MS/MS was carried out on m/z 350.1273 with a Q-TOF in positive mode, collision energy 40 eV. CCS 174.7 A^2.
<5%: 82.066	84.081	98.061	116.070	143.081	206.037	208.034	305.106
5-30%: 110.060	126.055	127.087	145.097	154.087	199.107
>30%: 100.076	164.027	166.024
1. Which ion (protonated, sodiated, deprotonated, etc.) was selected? [M+H]+
2. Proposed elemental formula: C17H20ClN3O3
3. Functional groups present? amide, alcohol, benzene ring, indole, piperidine, aryl chloride
4. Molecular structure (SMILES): NC(=O)C1(O)CCCN(C(=O)CCn2ccc3cc(Cl)ccc32)C1
